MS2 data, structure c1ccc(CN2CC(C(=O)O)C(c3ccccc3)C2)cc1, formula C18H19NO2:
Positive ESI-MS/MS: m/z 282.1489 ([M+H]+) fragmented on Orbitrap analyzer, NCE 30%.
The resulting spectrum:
major (>30%): [91.054 [C7H7+]]
moderate (5-30%): [190.086 [C11H12NO2+], 264.139 [C18H18NO+], 282.149 [C18H20NO2+]]
minor (<5%): [144.081 [C10H10N+], 172.076 [C11H10NO+]]
